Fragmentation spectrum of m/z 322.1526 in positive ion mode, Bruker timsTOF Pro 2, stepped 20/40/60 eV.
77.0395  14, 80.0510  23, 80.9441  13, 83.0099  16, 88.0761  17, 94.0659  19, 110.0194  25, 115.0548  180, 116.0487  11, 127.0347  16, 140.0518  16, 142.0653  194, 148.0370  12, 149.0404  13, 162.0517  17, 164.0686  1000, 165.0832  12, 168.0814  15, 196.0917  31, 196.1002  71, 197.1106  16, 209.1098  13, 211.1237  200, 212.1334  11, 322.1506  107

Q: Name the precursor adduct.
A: [M+H-H2O]+
Q: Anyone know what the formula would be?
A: C17H20F3N3O
Q: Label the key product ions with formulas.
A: 211.1237 C14H15N2+, 164.0686 C7H9F3N+, 142.0653 C10H8N+
Q: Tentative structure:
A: OCc1cc2ccccc2nc1NCC1CCN(CC(F)(F)F)C1
Q: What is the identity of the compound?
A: [2-({[1-(2,2,2-trifluoroethyl)pyrrolidin-3-yl]methyl}amino)quinolin-3-yl]methanol
